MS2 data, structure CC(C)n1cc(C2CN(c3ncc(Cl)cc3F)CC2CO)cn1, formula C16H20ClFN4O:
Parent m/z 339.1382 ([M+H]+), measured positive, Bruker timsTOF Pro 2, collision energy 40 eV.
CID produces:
moz = 159.012, rel = 100, annotation = C6H5ClFN2+
moz = 139.087, rel = 17, annotation = C7H11N2O+
moz = 121.076, rel = 16, annotation = C7H9N2+
moz = 133.076, rel = 12, annotation = C8H9N2+
moz = 107.061, rel = 6, annotation = C6H7N2+
moz = 81.045, rel = 6, annotation = C4H5N2+
moz = 181.134, rel = 5, annotation = C10H17N2O+
moz = 211.043, rel = 2, annotation = C10H9ClFN2+
moz = 129.986, rel = 2, annotation = C5H2ClFN+
moz = 94.065, rel = 2, annotation = C6H8N+
moz = 151.086, rel = 2, annotation = C8H11N2O+
moz = 123.092, rel = 2, annotation = C7H11N2+
moz = 106.065, rel = 2, annotation = C7H8N+
moz = 69.045, rel = 2, annotation = C3H5N2+
